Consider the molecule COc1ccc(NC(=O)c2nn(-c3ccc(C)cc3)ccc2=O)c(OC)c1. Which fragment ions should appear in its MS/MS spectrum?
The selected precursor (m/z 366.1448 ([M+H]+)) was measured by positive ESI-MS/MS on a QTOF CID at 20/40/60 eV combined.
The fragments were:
m=103.055 h=3
m=130.066 h=24
m=138.056 h=5
m=142.053 h=34
m=155.061 h=3
m=157.076 h=6
m=158.062 h=4
m=159.068 h=24
m=162.056 h=4
m=174.043 h=3
m=185.072 h=44
m=189.066 h=7
m=213.067 h=11
m=333.112 h=3
m=348.136 h=80
m=366.145 h=100
CCS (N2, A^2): 188.7
